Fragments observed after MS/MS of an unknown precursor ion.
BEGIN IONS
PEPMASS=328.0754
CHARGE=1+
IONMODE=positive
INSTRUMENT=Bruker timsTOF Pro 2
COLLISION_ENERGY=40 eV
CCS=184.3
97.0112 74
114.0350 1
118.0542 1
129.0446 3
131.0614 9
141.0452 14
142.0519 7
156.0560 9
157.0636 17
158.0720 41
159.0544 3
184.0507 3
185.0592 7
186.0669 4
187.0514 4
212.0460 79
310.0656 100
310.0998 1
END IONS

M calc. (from [M+H]+): 328.0754 - 1.0073 = 327.0681 Da
Elemental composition C16H13N3O3S (+1.1 ppm, RDBE 12), picked from 76 formulas within 10 ppm.
Which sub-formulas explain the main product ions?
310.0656 C16H12N3O2S+, loss of water (H2O)
212.0460 C11H6N3O2+, loss of C5H8OS
187.0514 C10H7N2O2+, loss of C6H7NOS
186.0669 C10H8N3O+, loss of C6H6O2S
184.0507 C10H6N3O+, loss of C6H8O2S
158.0720 C9H8N3+, loss of C7H6O3S
156.0560 C9H6N3+, loss of C7H8O3S
141.0452 C9H5N2+, loss of C7H9NO3S
97.0112 C5H5S+, loss of C11H9N3O3
Substructures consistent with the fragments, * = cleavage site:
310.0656 *C(=O)c1ccn(-c2ccc(NC(=O)Cc3cccs3)cc2)n1
212.0460 *C(=O)Nc1ccc(-n2ccc(C(*)=O)n2)cc1
187.0514 *c1ccc(-n2ccc(C(=O)O)n2)cc1
158.0720 *Nc1ccc(-n2ccc(*)n2)cc1
Spectrum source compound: O=C(Cc1cccs1)Nc1ccc(-n2ccc(C(=O)O)n2)cc1, C16H13N3O3S.
